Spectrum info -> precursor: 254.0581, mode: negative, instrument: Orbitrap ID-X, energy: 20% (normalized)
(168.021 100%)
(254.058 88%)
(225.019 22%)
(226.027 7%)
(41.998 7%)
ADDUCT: [M-H]-
CANDIDATE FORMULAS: C7H15Cl2N5O (0.0 ppm), C10H10FN3O4 (-0.6 ppm), C12H14ClNO3 (-3.3 ppm), C11H11F2N3S (+4.7 ppm); 9 CHNOPSFCl formulas within 5 ppm
FORMULA: C12H14ClNO3
FRAGMENTS: 226.027 C10H9ClNO3-, 225.019 C10H8ClNO3-, 168.021 C8H7ClNO-, 41.998 CNO-
NEUTRAL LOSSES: C2H4 (ethylene) to 226.027
DIAGNOSTIC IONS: 41.998 = cyanate
SMILES: Cc1cc(Cl)ccc1C(=O)NC(C)CC(=O)O
